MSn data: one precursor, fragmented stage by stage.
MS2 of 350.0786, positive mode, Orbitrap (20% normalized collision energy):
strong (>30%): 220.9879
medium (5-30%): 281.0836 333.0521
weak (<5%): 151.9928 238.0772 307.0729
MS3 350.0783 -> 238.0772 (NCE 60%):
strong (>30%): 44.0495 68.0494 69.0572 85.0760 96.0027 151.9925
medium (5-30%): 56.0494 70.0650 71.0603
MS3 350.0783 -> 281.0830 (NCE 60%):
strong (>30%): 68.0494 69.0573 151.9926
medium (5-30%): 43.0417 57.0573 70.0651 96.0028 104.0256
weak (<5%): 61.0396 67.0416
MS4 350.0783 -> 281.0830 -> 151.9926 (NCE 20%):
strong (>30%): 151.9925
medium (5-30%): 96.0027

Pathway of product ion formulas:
C13H15F3N3O3S+ -(C2HF3NO)-> C11H14N2O2S+
C13H15F3N3O3S+ -(CF3)-> C12H15N3O3S+ -(C5H11N3O)-> C7H4O2S+
{"adduct": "[M+H]+", "formula": "C13H14F3N3O3S", "smiles": "NC(=O)NC1CCN(C(=O)c2ccccc2[S+]([O-])C(F)(F)F)C1"}
